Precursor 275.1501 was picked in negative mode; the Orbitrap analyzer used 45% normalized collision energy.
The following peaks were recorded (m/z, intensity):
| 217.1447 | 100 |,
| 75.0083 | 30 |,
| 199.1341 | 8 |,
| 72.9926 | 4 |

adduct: [M-H]-
candidate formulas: C9H20F4N4O (+0.2 ppm), C13H24O6 (+0.3 ppm), C14H28OS2 (-2.8 ppm), C12H19F3N4 (+4.3 ppm), C14H20N4O2 (-4.5 ppm); 6 CHNOPSFCl formulas within 5 ppm
formula: C13H24O6
fragments: 217.1447 C11H21O4-, 199.1341 C11H19O3-, 75.0083 C2H3O3-, 72.9926 C2HO3-
rdbe: 2
smiles: C(CCCCCCCCOCC(=O)O)OCC(=O)O
